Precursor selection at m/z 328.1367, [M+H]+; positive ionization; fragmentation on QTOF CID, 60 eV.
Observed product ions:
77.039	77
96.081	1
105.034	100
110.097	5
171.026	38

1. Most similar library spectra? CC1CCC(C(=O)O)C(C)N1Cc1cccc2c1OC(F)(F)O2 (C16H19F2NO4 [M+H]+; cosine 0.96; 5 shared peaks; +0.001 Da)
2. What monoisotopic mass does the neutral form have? 327.1282
3. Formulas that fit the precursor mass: C11H17N7O5 (+0.9 ppm), C16H19F2NO4 (+3.7 ppm), C13H24Cl2FN3O (+4.2 ppm), C12H18FN7OS (+5.1 ppm), C15H17N7S (+8.6 ppm); 46 CHNOPSFCl formulas within 10 ppm
4. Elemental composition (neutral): C16H19F2NO4
5. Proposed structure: CC1CC(C(=O)O)CC(C)N1Cc1cccc2c1OC(F)(F)O2
